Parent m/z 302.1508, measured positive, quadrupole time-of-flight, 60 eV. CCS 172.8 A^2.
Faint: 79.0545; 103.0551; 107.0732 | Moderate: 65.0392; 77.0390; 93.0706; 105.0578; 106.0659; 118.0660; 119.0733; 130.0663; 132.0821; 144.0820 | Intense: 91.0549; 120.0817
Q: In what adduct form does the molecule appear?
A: [M+H]+
Q: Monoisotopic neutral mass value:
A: 301.1426
Q: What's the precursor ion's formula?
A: C16H20N3O3+
Q: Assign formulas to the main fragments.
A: 120.0817 C8H10N+, 118.0660 C8H8N+, 91.0549 C7H7+
Q: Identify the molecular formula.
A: C16H19N3O3
Q: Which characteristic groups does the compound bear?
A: lactam, benzene ring
Q: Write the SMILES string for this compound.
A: CCCc1nn(C2CCN(c3ccc(C)cc3)C2=O)c(=O)o1
Q: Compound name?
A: 3-[1-(4-methylphenyl)-2-oxopyrrolidin-3-yl]-5-propyl-2,3-dihydro-1,3,4-oxadiazol-2-one
